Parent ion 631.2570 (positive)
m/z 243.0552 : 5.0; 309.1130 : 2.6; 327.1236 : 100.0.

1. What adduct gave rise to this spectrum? [2M+Na]+
2. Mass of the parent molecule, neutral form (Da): 304.1336
3. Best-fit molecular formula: C15H17FN4O2
4. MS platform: Bruker timsTOF Pro 2
5. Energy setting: 60 eV
6. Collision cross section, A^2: 234.5
